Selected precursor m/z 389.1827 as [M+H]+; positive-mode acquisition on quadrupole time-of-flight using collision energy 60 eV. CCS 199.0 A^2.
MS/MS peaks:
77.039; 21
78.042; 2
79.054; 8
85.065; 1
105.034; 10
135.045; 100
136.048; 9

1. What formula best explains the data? C19H24N4O5
2. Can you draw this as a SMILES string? CCn1c(C2OCCC2C)nn(CC(=O)NCc2ccc3c(c2)OCO3)c1=O
